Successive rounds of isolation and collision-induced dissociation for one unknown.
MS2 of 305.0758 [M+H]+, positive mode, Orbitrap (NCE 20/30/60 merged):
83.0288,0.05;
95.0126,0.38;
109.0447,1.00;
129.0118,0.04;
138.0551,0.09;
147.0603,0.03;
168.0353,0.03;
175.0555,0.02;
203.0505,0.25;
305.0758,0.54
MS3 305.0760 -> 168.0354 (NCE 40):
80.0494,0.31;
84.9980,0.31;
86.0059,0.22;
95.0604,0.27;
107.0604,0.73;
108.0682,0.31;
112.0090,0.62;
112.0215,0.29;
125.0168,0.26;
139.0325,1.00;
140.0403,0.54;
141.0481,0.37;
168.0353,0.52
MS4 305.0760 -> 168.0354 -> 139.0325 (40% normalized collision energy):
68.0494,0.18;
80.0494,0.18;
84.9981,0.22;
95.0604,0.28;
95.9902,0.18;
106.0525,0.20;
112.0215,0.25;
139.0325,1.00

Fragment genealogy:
C15H14FN2O2S+ -(C8H6FO)-> C7H8N2OS+ -(CHO)-> C6H7N2S+
1. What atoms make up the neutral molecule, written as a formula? C15H13FN2O2S
2. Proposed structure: c1ccc(CSC2=NCCN2C(=O)c2ccco2)cc1F
